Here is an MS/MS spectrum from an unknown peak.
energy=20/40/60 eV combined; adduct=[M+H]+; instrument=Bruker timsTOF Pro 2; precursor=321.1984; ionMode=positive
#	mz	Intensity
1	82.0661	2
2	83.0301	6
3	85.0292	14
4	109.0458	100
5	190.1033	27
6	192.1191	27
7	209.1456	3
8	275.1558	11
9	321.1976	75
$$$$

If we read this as [M+H]+, the neutral should be 321.1984 - 1.0073 = 320.1911 Da.
21 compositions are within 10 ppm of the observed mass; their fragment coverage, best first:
C18H25FN2O2 +3.5 ppm, 100%
C11H22F2N8O +8.3 ppm, 93%
C11H25FN8S +1.3 ppm, 62%
C13H23F3N6 -7.8 ppm, 58%
C23H25F -9.1 ppm, 56%
m/z 85.0292 cannot arise from C11H22F2N8O, but from C18H25FN2O2 it is readily C4H5O2+.
Scoring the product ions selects C18H25FN2O2 (mass error +3.5 ppm, RDBE 7).
Fragments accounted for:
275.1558 C16H20FN2O+, loss of ethanol (C2H6O)
192.1191 C12H15FN+, loss of C6H11NO2
190.1033 C12H13FN+, loss of C6H13NO2
109.0458 C7H6F+, loss of C11H20N2O2; fluorobenzyl
85.0292 C4H5O2+, loss of C14H21FN2
These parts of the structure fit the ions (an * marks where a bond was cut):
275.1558 *C1CC1C(=O)NC1CCN(Cc2ccc(F)cc2)CC1
192.1191 *C1CCN(Cc2ccc(F)cc2)CC1
190.1033 *C1CCN(Cc2ccc(F)cc2)CC1
109.0458 *Cc1ccc(F)cc1
This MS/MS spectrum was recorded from CCOC1CC1C(=O)NC1CCN(Cc2ccc(F)cc2)CC1, which has the formula C18H25FN2O2.
